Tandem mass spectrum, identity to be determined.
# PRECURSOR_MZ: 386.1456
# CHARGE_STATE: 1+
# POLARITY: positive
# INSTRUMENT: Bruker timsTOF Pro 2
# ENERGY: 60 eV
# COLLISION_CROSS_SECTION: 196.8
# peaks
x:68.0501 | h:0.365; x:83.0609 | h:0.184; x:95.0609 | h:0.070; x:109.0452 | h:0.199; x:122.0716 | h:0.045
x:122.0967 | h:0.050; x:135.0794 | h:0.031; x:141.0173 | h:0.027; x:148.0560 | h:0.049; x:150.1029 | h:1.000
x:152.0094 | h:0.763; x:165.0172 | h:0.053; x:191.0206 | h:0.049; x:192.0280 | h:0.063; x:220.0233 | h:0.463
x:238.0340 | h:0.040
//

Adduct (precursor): [M+H]+. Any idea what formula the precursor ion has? C19H21FN5OS+. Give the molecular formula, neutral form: C19H20FN5OS. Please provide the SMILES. CCc1nc2n(n1)CCCC2NC(=O)c1csc(Cc2cccc(F)c2)n1.
